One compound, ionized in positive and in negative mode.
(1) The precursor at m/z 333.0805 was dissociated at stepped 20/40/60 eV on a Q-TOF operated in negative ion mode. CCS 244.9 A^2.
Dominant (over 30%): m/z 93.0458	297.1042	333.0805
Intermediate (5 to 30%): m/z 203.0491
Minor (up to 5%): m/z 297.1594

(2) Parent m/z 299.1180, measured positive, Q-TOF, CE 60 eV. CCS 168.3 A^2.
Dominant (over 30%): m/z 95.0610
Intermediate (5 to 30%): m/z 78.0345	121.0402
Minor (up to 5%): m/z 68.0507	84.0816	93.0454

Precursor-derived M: 298.1111 from 333.0805 as [M+Cl]-, 298.1107 from 299.1180 as [M+H]+.
Question: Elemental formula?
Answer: C12H18N4O3S
Question: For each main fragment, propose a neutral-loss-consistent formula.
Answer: from the [M+H]+ precursor, 121.0402 C6H5N2O+; 95.0610 C5H7N2+; 78.0345 C5H4N+
Question: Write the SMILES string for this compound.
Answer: CS(=O)(=O)N1CCC(NC(=O)Nc2ccncc2)CC1
